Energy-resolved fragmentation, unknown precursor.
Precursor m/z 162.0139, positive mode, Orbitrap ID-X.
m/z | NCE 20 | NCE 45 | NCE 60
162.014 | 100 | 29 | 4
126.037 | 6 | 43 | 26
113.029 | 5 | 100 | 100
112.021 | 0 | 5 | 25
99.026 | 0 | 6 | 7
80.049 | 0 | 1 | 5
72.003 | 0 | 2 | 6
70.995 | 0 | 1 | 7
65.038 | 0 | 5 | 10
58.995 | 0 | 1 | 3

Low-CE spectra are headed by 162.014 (C6H9ClNS+); high-CE spectra are headed by 113.029 (C5H7NS+).
So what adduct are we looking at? [M+H]+. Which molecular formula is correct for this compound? C6H8ClNS. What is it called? Clomethiazole. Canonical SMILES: Cc1ncsc1CCCl.
